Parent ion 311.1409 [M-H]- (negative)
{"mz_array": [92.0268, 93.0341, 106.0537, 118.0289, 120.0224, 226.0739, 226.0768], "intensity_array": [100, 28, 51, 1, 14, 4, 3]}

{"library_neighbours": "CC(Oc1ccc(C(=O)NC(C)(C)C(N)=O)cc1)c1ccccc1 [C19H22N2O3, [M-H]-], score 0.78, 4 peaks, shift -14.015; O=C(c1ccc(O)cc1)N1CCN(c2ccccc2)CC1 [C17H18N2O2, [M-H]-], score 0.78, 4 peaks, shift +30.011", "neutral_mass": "312.1474", "formula": "C18H20N2O3", "smiles": "O=C(Nc1ccc(NC2CCOCC2)cc1)c1ccccc1O", "name": "2-hydroxy-N-{4-[(oxan-4-yl)amino]phenyl}benzamide", "instrument": "Bruker timsTOF Pro 2", "collision_energy": "60 eV", "ccs": "184.0"}
